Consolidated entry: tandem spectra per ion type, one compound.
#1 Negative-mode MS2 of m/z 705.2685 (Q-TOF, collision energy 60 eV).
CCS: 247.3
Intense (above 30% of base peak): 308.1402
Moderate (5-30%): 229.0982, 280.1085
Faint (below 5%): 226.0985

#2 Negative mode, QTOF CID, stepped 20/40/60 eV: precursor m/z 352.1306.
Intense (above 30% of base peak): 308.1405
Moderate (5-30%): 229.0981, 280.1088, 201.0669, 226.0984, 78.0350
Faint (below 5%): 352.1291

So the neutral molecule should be 353.1379 from 705.2685 as [2M-H]-, 353.1379 from 352.1306 as [M-H]-.
Q: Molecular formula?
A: C19H19N3O4
Q: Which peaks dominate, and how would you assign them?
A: from the [2M-H]- precursor, 308.1402 C18H18N3O2-; 280.1085 C16H14N3O2-; 229.0982 C13H13N2O2-; 226.0985 C13H12N3O-
Q: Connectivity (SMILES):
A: O=C(Nc1cccc(CNC(=O)C2(C(=O)O)CCC2)c1)c1ccncc1
